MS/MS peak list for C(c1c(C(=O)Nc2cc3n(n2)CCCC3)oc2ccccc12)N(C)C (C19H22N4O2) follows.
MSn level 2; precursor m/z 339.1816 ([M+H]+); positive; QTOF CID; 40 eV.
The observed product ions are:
294.1245 100 (C17H16N3O2+)
176.0827 68
164.0830 23 (C8H10N3O+)
266.1295 20 (C16H16N3O+)
131.0500 17 (C9H7O+)
148.0880 7 (C8H10N3+)
159.0450 7 (C10H7O2+)
162.0674 6 (C8H8N3O+)
276.1138 5 (C17H14N3O+)
252.0791 5
148.0518 4 (C7H6N3O+)
277.1032 3
